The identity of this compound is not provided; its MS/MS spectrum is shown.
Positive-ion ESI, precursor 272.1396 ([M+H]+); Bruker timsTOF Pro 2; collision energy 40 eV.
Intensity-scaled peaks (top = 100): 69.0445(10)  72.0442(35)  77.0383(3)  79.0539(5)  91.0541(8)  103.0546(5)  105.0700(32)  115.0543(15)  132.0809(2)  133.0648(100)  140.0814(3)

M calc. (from [M+H]+): 272.1396 - 1.0073 = 271.1323 Da
The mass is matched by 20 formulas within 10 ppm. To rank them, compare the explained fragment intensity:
C15H17N3O2 +0.9 ppm, 99%
C8H14FN9O +6.6 ppm, 99%
C12H18FN3O3 -3.3 ppm, 92%
C13H22NO3P -5.2 ppm, 87%
Fragment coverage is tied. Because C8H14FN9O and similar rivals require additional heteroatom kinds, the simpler C15H17N3O2 is chosen (+0.9 ppm; RDBE 9).
Subformula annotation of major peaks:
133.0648 C9H9O+, loss of C6H9N3O
115.0543 C9H7+, loss of C6H11N3O2
105.0700 C8H9+, loss of C7H9N3O2
103.0546 C8H7+, loss of C7H11N3O2
91.0541 C7H7+, loss of C8H11N3O2; benzyl/tropylium
79.0539 C6H7+, loss of C9H11N3O2
77.0383 C6H5+, loss of C9H13N3O2; phenyl
72.0442 C3H6NO+, loss of C12H12N2O
69.0445 C3H5N2+, loss of C12H13NO2
Confirmed: O=C(CCn1ccnc1)NC1c2ccccc2CC1O (C15H17N3O2).
